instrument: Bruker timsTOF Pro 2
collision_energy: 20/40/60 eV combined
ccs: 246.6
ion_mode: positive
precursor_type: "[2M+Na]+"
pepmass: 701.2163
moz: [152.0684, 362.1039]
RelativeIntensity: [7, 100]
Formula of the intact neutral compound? C16H21NO5S. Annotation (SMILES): CC(C)S(=O)(=O)c1ccccc1C(=O)N1CCC(C)(C(=O)O)C1.
